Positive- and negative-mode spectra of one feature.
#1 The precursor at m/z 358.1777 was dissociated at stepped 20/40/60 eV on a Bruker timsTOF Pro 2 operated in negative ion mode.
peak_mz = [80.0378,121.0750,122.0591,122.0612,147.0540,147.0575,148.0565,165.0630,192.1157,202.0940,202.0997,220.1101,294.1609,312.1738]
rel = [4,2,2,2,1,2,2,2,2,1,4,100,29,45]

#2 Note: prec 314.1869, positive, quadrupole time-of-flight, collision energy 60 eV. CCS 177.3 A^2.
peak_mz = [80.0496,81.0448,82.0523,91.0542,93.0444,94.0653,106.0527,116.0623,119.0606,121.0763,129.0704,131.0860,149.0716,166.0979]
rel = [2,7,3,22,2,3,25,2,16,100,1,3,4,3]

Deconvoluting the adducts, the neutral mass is 313.1795 from 358.1777 as [M+HCOO]-; 313.1796 from 314.1869 as [M+H]+.
Q: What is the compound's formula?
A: C18H23N3O2
Q: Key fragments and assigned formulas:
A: from the [M+H]+ precursor, 121.0763 C7H9N2+; 119.0606 C7H7N2+; 106.0527 C6H6N2+; 91.0542 C7H7+; 81.0448 C4H5N2+
Q: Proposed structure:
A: CC(NC(=O)C1CCn2ccnc2C1)C(O)Cc1ccccc1
